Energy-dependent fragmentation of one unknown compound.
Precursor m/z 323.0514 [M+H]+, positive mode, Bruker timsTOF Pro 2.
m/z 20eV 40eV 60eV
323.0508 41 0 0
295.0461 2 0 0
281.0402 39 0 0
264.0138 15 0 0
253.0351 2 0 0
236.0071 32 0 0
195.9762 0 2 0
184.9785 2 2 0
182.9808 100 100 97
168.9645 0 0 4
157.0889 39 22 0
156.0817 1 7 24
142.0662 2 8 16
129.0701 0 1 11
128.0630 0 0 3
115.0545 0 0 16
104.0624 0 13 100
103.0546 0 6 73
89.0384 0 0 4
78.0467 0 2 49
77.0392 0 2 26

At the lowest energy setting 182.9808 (C8H8Br+) is the base peak; at the highest, 104.0624 (C8H8+) is.
1. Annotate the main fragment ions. 281.0402 C11H14BrN4+; 264.0138 C11H11BrN3+; 182.9808 C8H8Br+; 104.0624 C8H8+; 103.0546 C8H7+; 77.0392 C6H5+
2. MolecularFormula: C13H15BrN4O
3. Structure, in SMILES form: c1(CNC(C)=O)cn(Cc2cccc(C)c2Br)nn1
4. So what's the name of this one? N-({1-[(2-bromo-3-methylphenyl)methyl]-1H-1,2,3-triazol-4-yl}methyl)acetamide
